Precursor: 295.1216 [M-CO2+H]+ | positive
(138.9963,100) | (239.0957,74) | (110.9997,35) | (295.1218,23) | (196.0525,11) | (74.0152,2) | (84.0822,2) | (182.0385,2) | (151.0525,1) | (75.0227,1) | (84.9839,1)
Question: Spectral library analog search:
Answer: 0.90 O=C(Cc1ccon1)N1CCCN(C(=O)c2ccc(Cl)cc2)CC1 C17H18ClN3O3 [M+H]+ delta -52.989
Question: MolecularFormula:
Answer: C16H19ClN2O4
Question: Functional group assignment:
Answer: carboxylic acid, amide, benzene ring, aryl chloride
Question: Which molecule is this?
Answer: 3-[4-(2-chlorobenzoyl)-1,4-diazepan-1-yl]-2-methyl-3-oxopropanoic acid
Question: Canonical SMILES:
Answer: CC(C(=O)O)C(=O)N1CCCN(C(=O)c2ccccc2Cl)CC1
Question: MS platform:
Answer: Bruker timsTOF Pro 2
Question: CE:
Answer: stepped 20/40/60 eV
Question: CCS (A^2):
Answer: 160.3
